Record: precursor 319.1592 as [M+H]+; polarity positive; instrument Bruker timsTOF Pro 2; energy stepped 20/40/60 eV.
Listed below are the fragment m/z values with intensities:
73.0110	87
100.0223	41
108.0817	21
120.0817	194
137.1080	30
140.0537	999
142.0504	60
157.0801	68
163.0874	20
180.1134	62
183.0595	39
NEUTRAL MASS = 318.1514
PRECURSOR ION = C16H23N4OS+
FRAGMENTS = 180.1134 C9H14N3O+; 157.0801 C7H13N2S+; 140.0537 C7H10NS+; 120.0817 C8H10N+; 100.0223 C4H6NS+
FORMULA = C16H22N4OS
RDBE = 8
GROUPS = urea, pyridine, thiazole
SMILES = Cc1cnc(C(C)(C)NC(=O)NCC(C)c2ccncc2)s1
